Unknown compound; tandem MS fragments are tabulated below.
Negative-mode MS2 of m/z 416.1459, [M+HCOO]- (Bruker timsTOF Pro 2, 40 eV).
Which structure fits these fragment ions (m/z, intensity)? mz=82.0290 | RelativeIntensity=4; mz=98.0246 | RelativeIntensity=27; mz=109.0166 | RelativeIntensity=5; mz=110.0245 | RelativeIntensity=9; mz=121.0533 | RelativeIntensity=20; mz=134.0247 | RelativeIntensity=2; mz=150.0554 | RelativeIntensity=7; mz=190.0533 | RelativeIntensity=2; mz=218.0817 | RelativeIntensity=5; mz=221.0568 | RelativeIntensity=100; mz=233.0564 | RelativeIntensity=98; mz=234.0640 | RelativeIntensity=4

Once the [M+HCOO]- adduct is accounted for, M = 416.1459 - 44.9982 = 371.1477 Da.
Accurate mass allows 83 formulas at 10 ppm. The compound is C19H21N3O5 (-1.1 ppm, 11 rings plus double bonds).
Sub-formulas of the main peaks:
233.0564 C11H9N2O4-, loss of C9H13NO3
221.0568 C10H9N2O4-, loss of C10H13NO3
121.0533 C7H7NO-, loss of C13H15N2O6
110.0245 C5H4NO2-, loss of C15H18N2O5
98.0246 C4H4NO2-, loss of C16H18N2O5
These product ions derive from COc1ccc(C)cc1N1CC(C(=O)NCc2ccc(C(N)=O)o2)CC1=O, molecular formula C19H21N3O5.
